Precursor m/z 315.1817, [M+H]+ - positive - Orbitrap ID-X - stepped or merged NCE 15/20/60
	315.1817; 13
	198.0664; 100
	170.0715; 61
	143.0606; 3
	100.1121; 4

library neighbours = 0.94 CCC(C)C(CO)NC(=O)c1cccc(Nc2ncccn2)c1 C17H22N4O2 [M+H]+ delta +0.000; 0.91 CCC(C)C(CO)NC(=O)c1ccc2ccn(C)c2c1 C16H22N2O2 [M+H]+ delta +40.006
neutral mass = 314.1743
candidate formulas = C17H22N4O2 (+0.5 ppm), C13H27FO7 (+1.1 ppm), C14H26ClF3N2 (+2.4 ppm), C9H26N6O4S (+2.5 ppm); 15 CHNOPSFCl formulas within 5 ppm
formula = C17H22N4O2
groups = amide; alcohol; aniline nitrogen; benzene ring; pyrimidine
smiles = C(C)(CC)C(CO)NC(=O)c1ccc(Nc2ncccn2)cc1
